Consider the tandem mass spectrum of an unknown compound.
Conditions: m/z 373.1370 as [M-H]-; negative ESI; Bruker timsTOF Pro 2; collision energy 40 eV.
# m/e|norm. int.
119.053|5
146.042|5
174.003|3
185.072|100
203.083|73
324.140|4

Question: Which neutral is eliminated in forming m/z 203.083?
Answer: C9H8F2O
Question: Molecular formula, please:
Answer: C20H20F2N2O3
Question: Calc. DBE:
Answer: 11
Question: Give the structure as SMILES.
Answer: CC(NC(=O)c1ccccc1N1CCCC1=O)c1ccccc1OC(F)F
Question: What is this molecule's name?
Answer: N-{1-[2-(difluoromethoxy)phenyl]ethyl}-2-(2-oxopyrrolidin-1-yl)benzamide
